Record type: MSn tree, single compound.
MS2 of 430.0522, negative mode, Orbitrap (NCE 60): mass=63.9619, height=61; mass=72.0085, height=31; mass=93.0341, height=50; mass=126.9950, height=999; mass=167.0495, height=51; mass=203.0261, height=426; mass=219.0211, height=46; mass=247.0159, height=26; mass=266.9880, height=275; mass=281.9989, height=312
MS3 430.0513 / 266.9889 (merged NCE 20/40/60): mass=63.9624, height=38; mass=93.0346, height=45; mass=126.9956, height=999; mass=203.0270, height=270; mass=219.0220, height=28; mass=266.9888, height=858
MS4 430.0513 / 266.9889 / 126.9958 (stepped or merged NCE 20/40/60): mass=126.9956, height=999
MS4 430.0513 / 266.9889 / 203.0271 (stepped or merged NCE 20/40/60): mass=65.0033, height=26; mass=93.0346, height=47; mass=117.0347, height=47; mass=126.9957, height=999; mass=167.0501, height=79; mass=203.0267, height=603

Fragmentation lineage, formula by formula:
C21H17ClNO5S-, minus C9H9NO2 gives C12H8ClO3S-, minus C6H4O2S gives C6H4ClO-
C21H17ClNO5S-, minus C9H9NO2 gives C12H8ClO3S-, minus O2S gives C12H8ClO-
ADDUCT	[M-H]-
FORMULA	C21H18ClNO5S
SMILES	O=C(O)C(Cc1ccccc1)NS(=O)(=O)c1ccc(Oc2ccccc2Cl)cc1
